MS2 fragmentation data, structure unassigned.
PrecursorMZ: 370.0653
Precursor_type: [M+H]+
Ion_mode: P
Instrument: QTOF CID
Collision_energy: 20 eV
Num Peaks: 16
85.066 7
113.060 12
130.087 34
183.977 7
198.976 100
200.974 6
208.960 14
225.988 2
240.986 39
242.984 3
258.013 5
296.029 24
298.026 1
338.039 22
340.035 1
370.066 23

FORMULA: C16H20BrNO4
SMILES: C(CC(=O)OC)(NC(=O)C1CCOCC1)c1ccc(Br)cc1
